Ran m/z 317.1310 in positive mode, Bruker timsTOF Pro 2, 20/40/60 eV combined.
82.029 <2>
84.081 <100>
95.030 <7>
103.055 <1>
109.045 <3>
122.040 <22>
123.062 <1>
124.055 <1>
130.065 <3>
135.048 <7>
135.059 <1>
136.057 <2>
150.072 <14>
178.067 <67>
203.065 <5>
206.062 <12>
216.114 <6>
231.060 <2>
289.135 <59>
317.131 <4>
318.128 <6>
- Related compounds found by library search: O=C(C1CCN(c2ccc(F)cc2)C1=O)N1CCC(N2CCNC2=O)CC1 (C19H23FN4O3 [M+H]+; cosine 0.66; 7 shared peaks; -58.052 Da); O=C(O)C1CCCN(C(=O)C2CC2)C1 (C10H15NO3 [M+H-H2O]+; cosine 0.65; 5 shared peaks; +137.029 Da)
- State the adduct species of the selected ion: [M+H-H2O]+
- Elemental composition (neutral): C17H19FN2O4
- Can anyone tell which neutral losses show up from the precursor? CO (carbon monoxide) to 289.135
- Notable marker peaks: 109.045 = fluorobenzyl
- Predicted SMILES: CC(C(=O)O)N(C(=O)C1CCN(c2ccc(F)cc2)C1=O)C1CC1
